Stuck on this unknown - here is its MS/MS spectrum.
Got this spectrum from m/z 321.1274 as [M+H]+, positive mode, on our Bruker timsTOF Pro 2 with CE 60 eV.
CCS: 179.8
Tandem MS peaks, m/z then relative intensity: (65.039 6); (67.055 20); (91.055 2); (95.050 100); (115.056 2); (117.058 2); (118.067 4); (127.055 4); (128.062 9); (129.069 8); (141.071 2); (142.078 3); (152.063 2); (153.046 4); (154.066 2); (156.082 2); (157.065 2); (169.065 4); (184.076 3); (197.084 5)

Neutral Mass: 320.1195
Precursor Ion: C16H21N2O3S+
Fragments: 95.050 C6H7O+, 67.055 C5H7+, 65.039 C5H5+
Diagnostic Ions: 91.055 = benzyl/tropylium
Formula: C16H20N2O3S
Smiles: CN(C)S(=O)(=O)c1ccc2c(c1)N(C(=O)C1=CCCC1)CC2
